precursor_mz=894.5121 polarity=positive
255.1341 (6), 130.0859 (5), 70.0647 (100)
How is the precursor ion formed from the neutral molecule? [M+H]+. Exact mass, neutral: 893.5051. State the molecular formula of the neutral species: C50H67N7O8. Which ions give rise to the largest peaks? 255.1341 C12H19N2O4+, 130.0859 C6H12NO2+, 70.0647 C4H8N+. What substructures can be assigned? amide; methoxy; aniline nitrogen; carbamate; benzene ring; pyrrolidine. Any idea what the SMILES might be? COC(=O)NC(C(=O)N1CCCC1C(=O)Nc1ccc(C2CCC(c3ccc(NC(=O)C4CCCN4C(=O)C(NC(=O)OC)C(C)C)cc3)N2c2ccc(C(C)(C)C)cc2)cc1)C(C)C. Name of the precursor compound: Ombitasvir. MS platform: Orbitrap ID-X. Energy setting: NCE 30.
